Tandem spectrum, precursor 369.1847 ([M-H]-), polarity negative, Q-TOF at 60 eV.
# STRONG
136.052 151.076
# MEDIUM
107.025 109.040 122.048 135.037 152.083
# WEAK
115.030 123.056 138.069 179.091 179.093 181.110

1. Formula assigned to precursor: C19H22FN6O-
2. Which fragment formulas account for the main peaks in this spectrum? 181.110 C8H13N4O-; 152.083 C7H10N3O-; 136.052 C6H6N3O-; 135.037 C7H4FN2-; 115.030 C7H3N2-; 109.040 C5H5N2O-; 107.025 C5H3N2O-
3. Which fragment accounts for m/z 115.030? C7H3N2-
4. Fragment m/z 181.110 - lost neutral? C11H9FN2
5. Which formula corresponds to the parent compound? C19H23FN6O
6. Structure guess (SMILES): CN(C)c1nc(CN(C)C2CCN(c3cccc(F)c3C#N)C2)cc(=O)[nH]1
